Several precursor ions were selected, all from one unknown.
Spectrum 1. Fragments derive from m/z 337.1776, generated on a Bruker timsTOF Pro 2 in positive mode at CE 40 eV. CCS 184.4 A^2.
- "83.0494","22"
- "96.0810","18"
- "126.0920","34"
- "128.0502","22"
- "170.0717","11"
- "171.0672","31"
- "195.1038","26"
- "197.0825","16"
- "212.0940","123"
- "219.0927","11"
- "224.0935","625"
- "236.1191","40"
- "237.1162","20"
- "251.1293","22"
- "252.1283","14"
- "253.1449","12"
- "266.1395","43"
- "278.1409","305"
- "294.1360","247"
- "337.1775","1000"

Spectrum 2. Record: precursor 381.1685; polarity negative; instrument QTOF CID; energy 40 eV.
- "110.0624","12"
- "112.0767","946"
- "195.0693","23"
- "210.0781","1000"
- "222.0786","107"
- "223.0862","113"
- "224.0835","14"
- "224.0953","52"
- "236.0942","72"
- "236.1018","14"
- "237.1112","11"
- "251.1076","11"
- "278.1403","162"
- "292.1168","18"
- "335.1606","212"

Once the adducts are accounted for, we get 336.1703 from 337.1776 as [M+H]+, 336.1703 from 381.1685 as [M+HCOO]-.
formula	C18H20N6O
fragments	from the [M+HCOO]- precursor, 335.1606 C18H19N6O-, 278.1403 C16H16N5-, 222.0786 C12H8N5-, 210.0781 C11H8N5-, 112.0767 C6H10NO-
smiles	CNC(=O)C1(C)CCN(c2cc(-c3ccccc3)nc3ncnn23)C1
name	N,3-dimethyl-1-{5-phenyl-[1,2,4]triazolo[1,5-a]pyrimidin-7-yl}pyrrolidine-3-carboxamide
